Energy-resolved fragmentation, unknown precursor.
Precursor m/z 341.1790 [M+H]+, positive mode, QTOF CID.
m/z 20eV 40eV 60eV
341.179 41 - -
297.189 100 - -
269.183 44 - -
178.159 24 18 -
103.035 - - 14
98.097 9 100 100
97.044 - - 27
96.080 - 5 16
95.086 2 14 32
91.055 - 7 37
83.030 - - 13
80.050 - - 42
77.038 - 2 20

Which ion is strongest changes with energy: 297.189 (C15H23F2N4+) at the low end, 98.097 (C6H12N+) at the high end.
For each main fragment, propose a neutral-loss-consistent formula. 297.189 C15H23F2N4+; 178.159 C12H20N+; 98.097 C6H12N+; 96.080 C6H10N+; 95.086 C7H11+; 91.055 C7H7+; 80.050 C5H6N+; 77.038 C6H5+
Which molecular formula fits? C16H22F2N4O2
Assigned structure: C1(n2nnc(C(=O)O)c2C(F)F)CCN(CC2CC=CCC2)CC1
